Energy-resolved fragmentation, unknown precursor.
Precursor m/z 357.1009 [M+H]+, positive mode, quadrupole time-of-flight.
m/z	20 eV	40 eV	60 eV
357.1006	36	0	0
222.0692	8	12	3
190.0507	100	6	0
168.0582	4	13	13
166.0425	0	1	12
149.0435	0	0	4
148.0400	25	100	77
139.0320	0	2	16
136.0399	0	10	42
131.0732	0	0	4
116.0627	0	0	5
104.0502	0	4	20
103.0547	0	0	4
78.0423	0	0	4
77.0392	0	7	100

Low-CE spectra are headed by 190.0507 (C10H8NO3+); high-CE spectra are headed by 77.0392 (C6H5+).
1. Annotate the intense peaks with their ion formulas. 222.0692 C12H13ClNO+, 190.0507 C10H8NO3+, 168.0582 C9H11ClN+, 166.0425 C9H9ClN+, 148.0400 C8H6NO2+, 139.0320 C8H8Cl+, 136.0399 C7H6NO2+, 104.0502 C7H6N+
2. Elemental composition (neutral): C19H17ClN2O3
3. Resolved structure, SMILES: c1(Cl)ccc2c(c1)CN(C(=O)CCn1c(=O)oc3ccccc31)CC2
